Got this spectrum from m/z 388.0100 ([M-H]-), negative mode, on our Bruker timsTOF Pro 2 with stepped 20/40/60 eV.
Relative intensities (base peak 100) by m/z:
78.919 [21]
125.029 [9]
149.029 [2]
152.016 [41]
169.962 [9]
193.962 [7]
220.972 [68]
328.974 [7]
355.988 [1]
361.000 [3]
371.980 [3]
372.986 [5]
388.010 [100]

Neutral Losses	CH3 (a methyl radical) to 372.986
Formula	C17H13BrFN3O2
Smiles	COc1cc(F)ccc1NC(=O)c1cnn(-c2ccc(Br)cc2)c1
